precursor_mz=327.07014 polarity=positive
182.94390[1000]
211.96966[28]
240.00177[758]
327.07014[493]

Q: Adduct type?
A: [M+H]+
Q: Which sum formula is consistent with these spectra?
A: C14H19BrN2O2
Q: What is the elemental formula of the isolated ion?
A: C14H20BrN2O2+
Q: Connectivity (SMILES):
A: O=C(NCCCN1CCOCC1)c1ccccc1Br
Q: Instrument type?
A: Orbitrap ID-X
Q: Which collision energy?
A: merged NCE 20/30/60
